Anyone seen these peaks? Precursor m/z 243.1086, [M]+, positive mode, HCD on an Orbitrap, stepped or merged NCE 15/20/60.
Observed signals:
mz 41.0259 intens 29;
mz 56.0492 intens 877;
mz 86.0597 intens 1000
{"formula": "C9H15N4O4+", "smiles": "CCOC(=O)Nc1c[n+](N2CCOCC2)no1", "name": "molsidomine"}
